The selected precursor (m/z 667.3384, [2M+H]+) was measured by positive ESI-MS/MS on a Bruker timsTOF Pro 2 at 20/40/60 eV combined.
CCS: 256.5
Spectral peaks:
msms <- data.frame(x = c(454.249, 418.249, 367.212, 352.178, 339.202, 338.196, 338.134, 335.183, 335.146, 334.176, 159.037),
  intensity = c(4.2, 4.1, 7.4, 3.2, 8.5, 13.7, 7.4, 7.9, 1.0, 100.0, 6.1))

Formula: C18H21F2N3O
